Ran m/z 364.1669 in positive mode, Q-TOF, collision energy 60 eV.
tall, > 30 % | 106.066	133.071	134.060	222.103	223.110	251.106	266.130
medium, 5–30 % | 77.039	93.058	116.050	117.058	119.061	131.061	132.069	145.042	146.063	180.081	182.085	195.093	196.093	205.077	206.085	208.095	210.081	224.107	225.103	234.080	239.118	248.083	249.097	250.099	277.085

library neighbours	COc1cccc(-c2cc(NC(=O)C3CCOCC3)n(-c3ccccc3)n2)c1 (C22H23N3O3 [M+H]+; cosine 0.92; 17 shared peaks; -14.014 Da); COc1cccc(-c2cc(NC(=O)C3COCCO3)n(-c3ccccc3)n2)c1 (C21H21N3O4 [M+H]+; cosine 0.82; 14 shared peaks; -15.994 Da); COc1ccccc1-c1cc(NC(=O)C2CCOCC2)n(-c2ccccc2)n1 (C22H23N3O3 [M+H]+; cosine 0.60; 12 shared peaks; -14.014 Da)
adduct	[M+H]+
neutral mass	363.1583
candidate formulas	C10H26FN5O6S (+2.3 ppm), C13H26ClN7OS (-3.3 ppm), C12H23FN7O3P (+3.4 ppm), C21H21N3O3 (+3.7 ppm), C10H23F2N5O7 (+8.5 ppm); 65 CHNOPSFCl formulas within 10 ppm
formula	C21H21N3O3
diagnostic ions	77.039 = phenyl
smiles	c1ccccc1-n1nc(-c2cccc(OC)c2)cc1NC(=O)C1CCCO1
